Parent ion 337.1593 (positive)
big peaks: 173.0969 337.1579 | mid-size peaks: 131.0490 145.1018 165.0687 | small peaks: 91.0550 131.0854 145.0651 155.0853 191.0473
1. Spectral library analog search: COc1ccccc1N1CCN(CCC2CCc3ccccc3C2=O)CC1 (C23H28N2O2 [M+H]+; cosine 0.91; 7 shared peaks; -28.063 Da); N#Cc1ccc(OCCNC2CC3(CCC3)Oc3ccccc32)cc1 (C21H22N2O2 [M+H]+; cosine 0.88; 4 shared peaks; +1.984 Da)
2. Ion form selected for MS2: [M+H]+
3. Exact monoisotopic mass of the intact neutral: 336.1508
4. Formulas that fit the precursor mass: C15H29O4PS (-1.2 ppm), C17H24N2O3S (+3.7 ppm), C16H27Cl2FN2 (-4.5 ppm), C12H24F4N2O2S (+7.6 ppm); 47 CHNOPSFCl formulas within 10 ppm
5. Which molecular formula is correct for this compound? C17H24N2O3S
6. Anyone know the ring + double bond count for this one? 7
7. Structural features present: amide, sulfonamide, benzene ring, pyrrolidine
8. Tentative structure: CS(=O)(=O)NC1CCN(C(=O)C2(CCc3ccccc3)CC2)C1
9. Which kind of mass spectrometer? Bruker timsTOF Pro 2
10. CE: 20 eV
11. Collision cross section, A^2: 173.4
